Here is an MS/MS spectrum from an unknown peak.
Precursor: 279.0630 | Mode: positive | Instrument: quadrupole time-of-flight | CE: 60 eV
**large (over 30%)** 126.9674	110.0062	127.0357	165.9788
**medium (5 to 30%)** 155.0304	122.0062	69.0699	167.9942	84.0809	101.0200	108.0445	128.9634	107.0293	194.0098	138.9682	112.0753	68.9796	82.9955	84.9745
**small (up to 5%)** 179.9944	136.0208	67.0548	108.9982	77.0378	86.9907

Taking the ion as [M+H]+, the neutral mass is 279.0630 - 1.0073 = 278.0557 Da.
A 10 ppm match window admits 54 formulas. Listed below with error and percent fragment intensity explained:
C6H11F4N4O2P +0.5 ppm, 62%
C10H15FN2O2S2 -0.6 ppm, 83%
C9H11FN2O7 +2.5 ppm, 72%
C13H14N2OS2 +3.5 ppm, 92%
Preferred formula C13H14N2OS2 -- +3.5 ppm, RDBE 8, strongest fragment support.
Top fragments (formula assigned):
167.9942 C7H6NS2+, loss of C6H9NO
165.9788 C7H4NS2+, loss of C6H11NO
112.0753 C6H10NO+, loss of C7H5NS2
84.0809 C5H10N+, loss of C8H5NOS2; tetrahydropyridinium (piperidine type)
69.0699 C5H9+, loss of C8H6N2OS2
Substructure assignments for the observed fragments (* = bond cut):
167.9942 *c1cnc(-c2cccs2)s1
165.9788 *c1cnc(-c2cccs2)s1
112.0753 *C(=O)N1CCCCC1
84.0809 *N1CCCCC1
The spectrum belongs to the C13H14N2OS2 compound O=C(c1cnc(-c2cccs2)s1)N1CCCCC1.
